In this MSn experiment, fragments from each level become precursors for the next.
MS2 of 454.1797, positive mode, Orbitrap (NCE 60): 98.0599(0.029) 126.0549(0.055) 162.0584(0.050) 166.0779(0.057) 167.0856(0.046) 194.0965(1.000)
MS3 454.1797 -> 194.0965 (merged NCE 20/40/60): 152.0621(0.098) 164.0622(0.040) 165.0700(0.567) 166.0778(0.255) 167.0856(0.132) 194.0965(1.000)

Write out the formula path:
C24H28N3O4S+ -(C10H16N2O4S)-> C14H12N+
{"adduct": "[M+H]+", "formula": "C24H27N3O4S", "smiles": "O=C(NCCN1CCS(=O)(=O)CC1)C1CC(=O)N(c2ccc3c(c2)Cc2ccccc2-3)C1"}
